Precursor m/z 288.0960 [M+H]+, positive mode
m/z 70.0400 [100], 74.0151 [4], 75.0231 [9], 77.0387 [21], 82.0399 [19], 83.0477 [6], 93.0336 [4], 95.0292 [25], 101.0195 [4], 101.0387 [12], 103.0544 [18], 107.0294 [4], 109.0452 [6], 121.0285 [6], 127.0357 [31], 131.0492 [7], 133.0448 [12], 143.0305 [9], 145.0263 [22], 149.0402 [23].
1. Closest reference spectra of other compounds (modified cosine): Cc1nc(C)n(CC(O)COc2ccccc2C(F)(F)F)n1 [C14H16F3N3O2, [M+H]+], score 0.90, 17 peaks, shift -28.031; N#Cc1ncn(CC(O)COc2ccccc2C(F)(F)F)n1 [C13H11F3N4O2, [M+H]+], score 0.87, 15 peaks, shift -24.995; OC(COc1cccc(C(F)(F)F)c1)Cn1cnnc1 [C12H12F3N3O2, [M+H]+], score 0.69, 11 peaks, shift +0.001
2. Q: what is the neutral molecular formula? C12H12F3N3O2
3. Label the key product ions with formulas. 145.0263 C7H4F3+, 127.0357 C7H5F2+, 70.0400 C2H4N3+
4. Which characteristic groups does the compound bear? alcohol; benzene ring; trifluoromethyl
5. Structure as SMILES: OC(COc1ccccc1C(F)(F)F)Cn1cnnc1
6. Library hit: 1-(4H-1,2,4-triazol-4-yl)-3-[2-(trifluoromethyl)phenoxy]propan-2-ol
7. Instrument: Bruker timsTOF Pro 2
8. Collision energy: 60 eV
9. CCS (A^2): 155.7
